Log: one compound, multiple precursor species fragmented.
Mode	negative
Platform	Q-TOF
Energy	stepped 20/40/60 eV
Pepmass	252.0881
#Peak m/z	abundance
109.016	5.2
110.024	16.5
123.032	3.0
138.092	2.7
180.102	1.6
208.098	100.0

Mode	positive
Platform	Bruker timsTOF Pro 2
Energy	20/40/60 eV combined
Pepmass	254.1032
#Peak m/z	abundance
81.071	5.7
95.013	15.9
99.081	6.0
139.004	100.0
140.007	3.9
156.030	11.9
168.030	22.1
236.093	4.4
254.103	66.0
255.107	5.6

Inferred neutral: 253.0954 from 252.0881 as [M-H]-, 253.0959 from 254.1032 as [M+H]+
FORMULA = C12H15NO5
FRAGMENTS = from the [M+H]+ precursor, 168.030 C7H6NO4+; 156.030 C6H6NO4+; 139.004 C6H3O4+; 99.081 C6H11O+; 95.013 C5H3O2+
SMILES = O=C(O)c1ccc(C(=O)NCC2CCCOC2)o1
NAME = 5-{[(oxan-3-yl)methyl]carbamoyl}furan-2-carboxylic acid
